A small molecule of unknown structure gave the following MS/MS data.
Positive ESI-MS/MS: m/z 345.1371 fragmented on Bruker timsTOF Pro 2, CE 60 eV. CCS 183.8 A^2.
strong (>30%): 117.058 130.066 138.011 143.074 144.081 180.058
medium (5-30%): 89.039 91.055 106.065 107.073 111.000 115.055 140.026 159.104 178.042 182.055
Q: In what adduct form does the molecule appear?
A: [M+H]+
Q: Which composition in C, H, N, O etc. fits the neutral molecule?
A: C19H21ClN2O2
Q: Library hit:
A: 1-(2-chlorophenyl)-3-{[3-(methoxymethyl)phenyl]amino}piperidin-2-one
Q: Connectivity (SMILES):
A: COCc1cccc(NC2CCCN(c3ccccc3Cl)C2=O)c1
